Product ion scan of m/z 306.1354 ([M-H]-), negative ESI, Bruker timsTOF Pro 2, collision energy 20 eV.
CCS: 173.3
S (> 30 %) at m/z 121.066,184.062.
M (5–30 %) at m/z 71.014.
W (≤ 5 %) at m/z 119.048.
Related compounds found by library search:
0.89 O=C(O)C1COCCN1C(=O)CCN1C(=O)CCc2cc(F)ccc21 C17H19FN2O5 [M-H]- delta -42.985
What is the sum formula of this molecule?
C16H21NO5
Which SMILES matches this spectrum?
Cc1ccc(OCCC(=O)N2CCOCC2C(=O)O)cc1C
